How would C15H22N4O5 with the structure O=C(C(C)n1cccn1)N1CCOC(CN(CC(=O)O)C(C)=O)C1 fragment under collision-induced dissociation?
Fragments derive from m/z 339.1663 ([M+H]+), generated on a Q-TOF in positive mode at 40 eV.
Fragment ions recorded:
**high [over 30%]** 95.061 [C5H7N2+]	114.056 [C5H8NO2+]	166.098 [C8H12N3O+]	208.109 [C10H14N3O2+]
**mid [5 to 30%]** 88.040 [C3H6NO2+]	100.077 [C5H10NO+]	112.077 [C6H10NO+]	114.092 [C6H12NO+]	175.109 [C7H15N2O3+]	183.114 [C9H15N2O2+]	251.151 [C12H19N4O2+]	297.157 [C13H21N4O4+]
CCS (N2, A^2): 171.7
